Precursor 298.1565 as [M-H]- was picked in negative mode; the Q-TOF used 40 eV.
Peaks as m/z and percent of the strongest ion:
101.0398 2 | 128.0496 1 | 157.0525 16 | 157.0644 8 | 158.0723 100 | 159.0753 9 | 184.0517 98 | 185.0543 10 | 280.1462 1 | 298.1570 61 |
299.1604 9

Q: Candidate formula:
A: C17H21N3O2
Q: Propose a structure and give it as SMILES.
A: CCC1(C(=O)Nc2cc(-c3ccccc3)n[nH]2)CCOCC1
